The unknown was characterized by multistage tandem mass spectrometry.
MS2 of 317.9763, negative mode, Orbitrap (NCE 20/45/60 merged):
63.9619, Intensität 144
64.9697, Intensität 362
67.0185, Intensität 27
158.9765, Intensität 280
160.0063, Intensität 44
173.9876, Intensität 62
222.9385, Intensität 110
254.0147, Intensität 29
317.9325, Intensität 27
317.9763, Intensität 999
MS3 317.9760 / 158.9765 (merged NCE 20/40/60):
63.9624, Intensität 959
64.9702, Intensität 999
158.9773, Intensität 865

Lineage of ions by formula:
C12H10Cl2NO3S-, minus C5H5NO3S gives C7H5Cl2-
adduct	[M-H]-
formula	C12H11Cl2NO3S
smiles	Cc1cc(Cl)c(Cl)cc1S(=O)(=O)NCc1ccco1
name	[(4,5-dichloro-2-methylphenyl)sulfonyl](2-furylmethyl)amine
